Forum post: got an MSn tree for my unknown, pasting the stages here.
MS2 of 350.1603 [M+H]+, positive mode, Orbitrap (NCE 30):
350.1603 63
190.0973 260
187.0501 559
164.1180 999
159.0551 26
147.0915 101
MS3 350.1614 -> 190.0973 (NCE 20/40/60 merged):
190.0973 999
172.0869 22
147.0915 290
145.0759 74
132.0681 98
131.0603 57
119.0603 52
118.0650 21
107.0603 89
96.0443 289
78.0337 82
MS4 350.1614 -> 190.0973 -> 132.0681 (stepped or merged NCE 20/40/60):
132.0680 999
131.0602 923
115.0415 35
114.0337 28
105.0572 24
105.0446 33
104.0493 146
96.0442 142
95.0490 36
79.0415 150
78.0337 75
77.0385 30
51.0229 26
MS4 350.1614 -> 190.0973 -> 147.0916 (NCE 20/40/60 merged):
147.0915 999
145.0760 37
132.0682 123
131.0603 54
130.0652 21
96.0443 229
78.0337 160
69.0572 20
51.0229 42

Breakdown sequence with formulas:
C19H20N5O2+ -(C9H8N2O)-> C10H12N3O+ -(C2H4NO)-> C8H8N2+
C19H20N5O2+ -(C9H8N2O)-> C10H12N3O+ -(CHNO)-> C9H11N2+
{"formula": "C19H19N5O2", "smiles": "O=C(Cc1n[nH]c(=O)c2ccccc12)NC1CCN(c2ccccn2)C1"}
